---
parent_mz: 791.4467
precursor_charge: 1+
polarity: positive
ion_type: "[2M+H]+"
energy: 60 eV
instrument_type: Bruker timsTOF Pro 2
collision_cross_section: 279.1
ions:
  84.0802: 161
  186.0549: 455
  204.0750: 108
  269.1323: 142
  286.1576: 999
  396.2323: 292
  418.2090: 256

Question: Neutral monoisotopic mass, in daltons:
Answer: 395.2209
Question: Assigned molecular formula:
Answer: C23H29N3O3
Question: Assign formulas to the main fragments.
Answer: 204.0750 C10H10N3O2+; 186.0549 C11H8NO2+; 84.0802 C5H10N+
Question: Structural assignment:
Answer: Cc1nc(C(=O)N2CCC(NC(=O)CC3CCCC3)CC2)c(-c2ccccc2)o1
